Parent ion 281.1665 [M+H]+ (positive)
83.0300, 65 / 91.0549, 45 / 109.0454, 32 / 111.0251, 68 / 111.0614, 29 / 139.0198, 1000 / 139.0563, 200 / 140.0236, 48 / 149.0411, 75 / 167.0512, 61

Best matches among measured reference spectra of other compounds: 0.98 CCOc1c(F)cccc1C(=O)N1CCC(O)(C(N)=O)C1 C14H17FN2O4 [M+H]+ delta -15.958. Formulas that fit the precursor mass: C15H21FN2O2 (+1.8 ppm), C15H24N2OS (-6.1 ppm), C10H24N4O3S (+8.3 ppm); 12 CHNOPSFCl formulas within 10 ppm. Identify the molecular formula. C15H21FN2O2. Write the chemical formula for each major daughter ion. 167.0512 C9H8FO2+, 149.0411 C9H6FO+, 139.0563 C8H8FO+, 139.0198 C7H4FO2+, 111.0251 C6H4FO+, 109.0454 C7H6F+, 83.0300 C5H4F+. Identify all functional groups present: amide; secondary amine; benzene ring; pyrrolidine; aryl fluoride. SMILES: CCOc1c(F)cccc1C(=O)N1CCC(CNC)C1. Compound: {[1-(2-ethoxy-3-fluorobenzoyl)pyrrolidin-3-yl]methyl}(methyl)amine. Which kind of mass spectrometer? Bruker timsTOF Pro 2. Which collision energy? 40 eV. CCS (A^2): 160.2.
